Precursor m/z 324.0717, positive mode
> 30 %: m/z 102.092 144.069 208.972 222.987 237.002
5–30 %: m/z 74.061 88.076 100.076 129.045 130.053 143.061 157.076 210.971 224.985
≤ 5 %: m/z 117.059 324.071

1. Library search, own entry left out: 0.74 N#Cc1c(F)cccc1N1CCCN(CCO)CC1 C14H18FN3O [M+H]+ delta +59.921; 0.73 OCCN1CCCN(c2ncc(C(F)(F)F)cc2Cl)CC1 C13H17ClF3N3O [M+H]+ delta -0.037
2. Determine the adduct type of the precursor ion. [M+H]+
3. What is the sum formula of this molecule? C14H18BrN3O
4. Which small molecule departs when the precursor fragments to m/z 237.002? C4H9NO
5. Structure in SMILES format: N#Cc1ccc(N2CCCN(CCO)CC2)c(Br)c1
6. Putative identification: 3-bromo-4-[4-(2-hydroxyethyl)-1,4-diazepan-1-yl]benzonitrile
7. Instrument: Bruker timsTOF Pro 2
8. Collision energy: 40 eV
9. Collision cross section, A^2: 166.3
